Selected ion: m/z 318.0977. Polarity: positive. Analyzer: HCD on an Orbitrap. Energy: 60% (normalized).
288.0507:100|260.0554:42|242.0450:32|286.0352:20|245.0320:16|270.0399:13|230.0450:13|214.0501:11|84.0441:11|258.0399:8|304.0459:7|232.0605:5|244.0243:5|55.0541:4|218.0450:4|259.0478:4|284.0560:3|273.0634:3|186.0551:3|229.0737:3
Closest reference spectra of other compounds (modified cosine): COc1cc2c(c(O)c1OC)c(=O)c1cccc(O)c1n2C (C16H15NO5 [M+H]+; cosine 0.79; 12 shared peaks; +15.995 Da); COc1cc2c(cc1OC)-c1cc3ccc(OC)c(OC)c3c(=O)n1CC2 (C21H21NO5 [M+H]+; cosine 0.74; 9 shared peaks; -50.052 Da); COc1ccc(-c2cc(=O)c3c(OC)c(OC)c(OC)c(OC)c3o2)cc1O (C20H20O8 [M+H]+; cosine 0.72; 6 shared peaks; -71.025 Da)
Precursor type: [M+H]+
Q: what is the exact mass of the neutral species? 317.0899
Formulas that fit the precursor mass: C17H19NOS2 (-1.2 ppm), C16H15NO6 (+1.5 ppm), C9H18ClF2N5OS (+4.9 ppm); 26 CHNOPSFCl formulas within 5 ppm
Assigned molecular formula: C16H15NO6
Q: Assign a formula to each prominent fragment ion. 288.0507 C14H10NO6+, 260.0554 C13H10NO5+, 242.0450 C13H8NO4+
Assigned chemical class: Organoheterocyclic compounds > Quinolines and derivatives > Benzoquinolines
NP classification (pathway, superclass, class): Alkaloids / Anthranilic acid alkaloids / Acridone alkaloids
Substance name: buxifoliadine-H
Q: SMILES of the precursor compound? COc1c(O)ccc2c(=O)c3c(O)cc(O)c(OC)c3n(C)c12
